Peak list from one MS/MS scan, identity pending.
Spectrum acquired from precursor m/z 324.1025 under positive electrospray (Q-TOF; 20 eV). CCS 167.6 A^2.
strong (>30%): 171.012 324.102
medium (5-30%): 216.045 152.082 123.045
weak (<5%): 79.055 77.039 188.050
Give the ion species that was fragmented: [M+H]+
Formula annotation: C14H17N3O4S
Identify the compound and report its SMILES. C1CC(c2nc(C)no2)CN1S(=O)(=O)c1ccccc1OC
